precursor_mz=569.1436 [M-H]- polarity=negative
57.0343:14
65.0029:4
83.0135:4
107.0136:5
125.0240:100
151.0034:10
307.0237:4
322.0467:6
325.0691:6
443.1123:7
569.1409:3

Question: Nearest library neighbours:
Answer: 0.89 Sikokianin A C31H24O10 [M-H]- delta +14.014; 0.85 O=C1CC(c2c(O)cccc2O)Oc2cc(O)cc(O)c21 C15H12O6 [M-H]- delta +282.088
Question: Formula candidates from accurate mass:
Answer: C30H25F3O8 (+1.3 ppm), C32H26O10 (-3.0 ppm), C23H34ClF2N2O6PS (-4.0 ppm); 391 CHNOPSFCl formulas within 5 ppm
Question: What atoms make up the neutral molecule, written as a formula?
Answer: C32H26O10
Question: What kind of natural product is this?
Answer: Shikimates and Phenylpropanoids / Flavonoids
Question: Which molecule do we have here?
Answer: (-)-CHAMAEJASMENIN B
Question: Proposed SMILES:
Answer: COc1ccc(C2Oc3cc(O)cc(O)c3C(=O)C2C2C(=O)c3c(O)cc(O)cc3OC2c2ccc(OC)cc2)cc1
Question: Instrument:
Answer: Orbitrap ID-X
Question: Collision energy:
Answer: merged NCE 20/30/60
